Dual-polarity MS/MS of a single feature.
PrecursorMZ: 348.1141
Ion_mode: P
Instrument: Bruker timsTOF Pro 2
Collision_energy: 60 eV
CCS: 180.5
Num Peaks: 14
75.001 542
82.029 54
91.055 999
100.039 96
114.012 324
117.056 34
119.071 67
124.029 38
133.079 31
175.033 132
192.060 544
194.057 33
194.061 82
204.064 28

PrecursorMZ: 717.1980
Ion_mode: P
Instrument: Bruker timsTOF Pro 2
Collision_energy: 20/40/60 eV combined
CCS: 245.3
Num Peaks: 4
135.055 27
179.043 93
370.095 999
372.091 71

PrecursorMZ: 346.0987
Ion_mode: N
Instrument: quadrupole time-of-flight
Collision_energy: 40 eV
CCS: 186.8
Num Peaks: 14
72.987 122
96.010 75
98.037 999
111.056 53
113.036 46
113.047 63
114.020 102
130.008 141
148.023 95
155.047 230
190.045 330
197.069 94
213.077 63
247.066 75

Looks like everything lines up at 347.1068 from 348.1141 as [M+H]+; 347.1044 from 717.1980 as [2M+Na]+; 347.1060 from 346.0987 as [M-H]- neutral.
Based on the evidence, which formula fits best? C15H17N5O3S
For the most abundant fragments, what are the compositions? from the [M-H]- precursor, 247.066 C11H11N4OS-; 190.045 C9H8N3S-; 155.047 C6H7N2O3-; 130.008 C3H4N3OS-; 98.037 C3H4N3O-
Proposed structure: CC(=O)NCC(=O)NCC(=O)Nc1nnc(Cc2ccccc2)s1
Identify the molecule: N-{[(5-benzyl-1,3,4-thiadiazol-2-yl)carbamoyl]methyl}-2-acetamidoacetamide
